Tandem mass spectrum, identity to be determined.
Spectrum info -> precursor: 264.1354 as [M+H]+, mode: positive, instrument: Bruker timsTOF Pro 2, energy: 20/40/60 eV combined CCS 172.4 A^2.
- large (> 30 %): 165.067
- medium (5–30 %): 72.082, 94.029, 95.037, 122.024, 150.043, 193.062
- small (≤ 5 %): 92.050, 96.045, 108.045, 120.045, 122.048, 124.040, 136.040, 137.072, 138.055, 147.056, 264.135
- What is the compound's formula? C13H17N3O3
- Report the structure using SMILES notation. CC(NC(=O)c1cncc(O)c1)C(=O)N1CCCC1
